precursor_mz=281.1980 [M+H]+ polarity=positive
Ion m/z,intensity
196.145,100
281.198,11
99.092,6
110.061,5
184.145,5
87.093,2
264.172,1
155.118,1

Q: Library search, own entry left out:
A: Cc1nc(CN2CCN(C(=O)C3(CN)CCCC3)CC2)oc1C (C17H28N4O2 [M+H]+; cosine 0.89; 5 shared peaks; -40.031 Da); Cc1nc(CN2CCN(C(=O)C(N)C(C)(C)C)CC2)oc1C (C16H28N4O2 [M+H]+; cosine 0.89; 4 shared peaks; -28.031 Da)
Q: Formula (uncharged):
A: C14H24N4O2
Q: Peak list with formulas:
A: 196.145 C10H18N3O+, 110.061 C6H8NO+, 99.092 C5H11N2+
Q: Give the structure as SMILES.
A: Cc1nc(CN2CCN(C(=O)C(C)(C)N)CC2)oc1C
Q: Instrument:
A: Bruker timsTOF Pro 2
Q: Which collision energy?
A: 20 eV
Q: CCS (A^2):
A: 170.1
